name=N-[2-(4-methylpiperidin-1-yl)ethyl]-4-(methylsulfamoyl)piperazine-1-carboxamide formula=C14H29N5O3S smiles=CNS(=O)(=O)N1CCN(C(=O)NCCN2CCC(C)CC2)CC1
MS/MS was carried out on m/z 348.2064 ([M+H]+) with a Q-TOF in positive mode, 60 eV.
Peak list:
Tall (above 30% of base peak):
156.114 [C7H14N3O+]
Medium (5-30%):
70.065 [C4H8N+] 84.081 [C5H10N+] 85.076 [C4H9N2+] 87.055 [C3H7N2O+] 99.055 [C4H7N2O+] 113.071 [C5H9N2O+] 126.128 [C8H16N+] 169.134 [C9H17N2O+]
Short (below 5%):
71.060 [C3H7N2+] 101.071 [C4H9N2O+] 112.087 [C5H10N3+] 154.097 [C7H12N3O+]
